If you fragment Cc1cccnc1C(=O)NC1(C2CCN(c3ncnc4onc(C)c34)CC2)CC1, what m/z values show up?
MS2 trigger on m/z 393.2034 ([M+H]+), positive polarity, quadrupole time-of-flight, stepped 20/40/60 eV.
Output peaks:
92.0500 308 C6H6N+
120.0453 60 C7H6NO+
161.0719 25 C9H9N2O+
163.0625 27 C7H7N4O+
186.0672 41 C10H8N3O+
226.0980 51 C13H12N3O+
257.1403 94 C14H17N4O+
393.2048 999 C21H25N6O2+
Collision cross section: 188.1
